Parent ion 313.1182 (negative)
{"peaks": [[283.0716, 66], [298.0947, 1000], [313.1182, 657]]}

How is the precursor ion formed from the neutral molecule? [M-H]-. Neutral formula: C17H18N2O4. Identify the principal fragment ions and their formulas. 298.0947 C16H14N2O4-; 283.0716 C15H11N2O4-. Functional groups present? ester, methoxy, benzene ring, pyridine, indole. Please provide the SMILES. CCc1c(C(=O)OC)ncc2[nH]c3cc(OC)c(OC)cc3c12. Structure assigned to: DMCM. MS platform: Orbitrap ID-X. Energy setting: NCE 20.
